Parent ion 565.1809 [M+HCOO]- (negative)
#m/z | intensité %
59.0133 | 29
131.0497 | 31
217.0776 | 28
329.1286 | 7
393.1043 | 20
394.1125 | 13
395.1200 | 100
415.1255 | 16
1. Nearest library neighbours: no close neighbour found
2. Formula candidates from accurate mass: C26H27F3N2O6 (+1.1 ppm), C24H29F5N2O3S (+1.5 ppm), C16H25F5N8O6 (+1.9 ppm); 226 CHNOPSFCl formulas within 5 ppm
3. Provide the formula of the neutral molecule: C26H27F3N2O6
4. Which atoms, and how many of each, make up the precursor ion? C27H28F3N2O8-
5. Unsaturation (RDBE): 13
6. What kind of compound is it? N-alkylindoles
7. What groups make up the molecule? amide; alcohol; benzene ring; indole; aryl fluoride
8. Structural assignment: CC(C)(CO)c1cc2cc(NC(=O)C3(c4ccc5c(c4)OC(F)(F)O5)CC3)c(F)cc2n1CC(O)CO
9. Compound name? Tezacaftor
10. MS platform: Orbitrap ID-X
11. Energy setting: NCE 60%
